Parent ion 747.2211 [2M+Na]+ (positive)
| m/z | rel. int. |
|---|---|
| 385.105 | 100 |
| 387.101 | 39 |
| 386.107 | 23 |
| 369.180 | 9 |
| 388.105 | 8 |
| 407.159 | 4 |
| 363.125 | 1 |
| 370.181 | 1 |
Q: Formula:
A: C17H19ClN4O3
Q: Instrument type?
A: Bruker timsTOF Pro 2
Q: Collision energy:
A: 20/40/60 eV combined
Q: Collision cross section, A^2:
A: 269.0
